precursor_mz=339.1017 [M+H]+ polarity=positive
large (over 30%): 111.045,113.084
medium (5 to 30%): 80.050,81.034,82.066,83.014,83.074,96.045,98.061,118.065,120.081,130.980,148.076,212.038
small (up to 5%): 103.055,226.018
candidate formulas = C10H21F3N2O3S2 (-0.4 ppm), C15H18N2O5S (+2.3 ppm), C19H10N6O (+8.3 ppm), C20H18O3S (-9.6 ppm); 95 CHNOPSFCl formulas within 10 ppm
formula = C15H18N2O5S
fragments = 212.038 C9H10NO3S+; 130.980 C4H3O3S+; 120.081 C8H10N+; 113.084 C6H11NO+; 111.045 C6H7O2+; 98.061 C5H8NO+; 96.045 C5H6NO+; 80.050 C5H6N+
smiles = COC1CC(COc2cccnc2)N(S(=O)(=O)c2ccco2)C1
instrument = Bruker timsTOF Pro 2
collision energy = 40 eV
ccs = 169.3
